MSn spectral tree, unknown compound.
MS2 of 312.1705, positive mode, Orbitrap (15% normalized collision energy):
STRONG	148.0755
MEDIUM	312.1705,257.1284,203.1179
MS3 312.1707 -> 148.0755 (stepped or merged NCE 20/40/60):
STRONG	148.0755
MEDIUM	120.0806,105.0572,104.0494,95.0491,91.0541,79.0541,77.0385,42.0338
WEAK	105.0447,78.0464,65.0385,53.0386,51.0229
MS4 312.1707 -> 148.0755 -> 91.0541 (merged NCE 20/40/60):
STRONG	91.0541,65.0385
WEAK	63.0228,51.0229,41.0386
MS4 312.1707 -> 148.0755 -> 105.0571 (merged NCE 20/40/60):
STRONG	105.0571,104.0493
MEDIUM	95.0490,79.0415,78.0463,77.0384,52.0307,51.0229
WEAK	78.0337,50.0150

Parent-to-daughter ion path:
C18H22N3O2+ -(C9H12N2O)-> C9H10NO+ -(C2H3NO)-> C7H7+
C18H22N3O2+ -(C9H12N2O)-> C9H10NO+ -(C2H3O)-> C7H7N+
- Adduct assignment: [M+H]+
- Chemical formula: C18H21N3O2
- Molecular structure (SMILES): Cc1cc(OC2CN(C(=O)c3cccc(N(C)C)c3)C2)ccn1
